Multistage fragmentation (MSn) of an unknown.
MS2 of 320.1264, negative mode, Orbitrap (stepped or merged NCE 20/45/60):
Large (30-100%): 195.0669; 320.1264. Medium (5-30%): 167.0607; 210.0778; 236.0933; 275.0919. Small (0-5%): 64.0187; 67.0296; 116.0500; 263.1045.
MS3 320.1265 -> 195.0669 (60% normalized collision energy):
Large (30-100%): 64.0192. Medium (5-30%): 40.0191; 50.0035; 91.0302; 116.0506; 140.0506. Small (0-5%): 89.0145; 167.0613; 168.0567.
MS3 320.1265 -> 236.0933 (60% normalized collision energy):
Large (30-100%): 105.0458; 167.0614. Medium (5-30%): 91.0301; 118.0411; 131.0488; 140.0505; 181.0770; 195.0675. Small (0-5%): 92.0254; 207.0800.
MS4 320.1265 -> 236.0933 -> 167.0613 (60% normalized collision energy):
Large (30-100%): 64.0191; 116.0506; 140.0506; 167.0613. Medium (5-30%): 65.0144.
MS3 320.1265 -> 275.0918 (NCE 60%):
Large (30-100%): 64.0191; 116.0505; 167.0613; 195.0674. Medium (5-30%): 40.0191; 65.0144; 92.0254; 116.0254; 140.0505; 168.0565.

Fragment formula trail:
C16H14N7O- -(C5H7N3O)-> C11H7N4-
C16H14N7O- -(C2H5O)-> C14H9N7-
{"adduct": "[M-H]-", "formula": "C16H15N7O", "smiles": "OCCn1cc(Nc2ccc3nnc(-c4ccccc4)n3n2)cn1"}
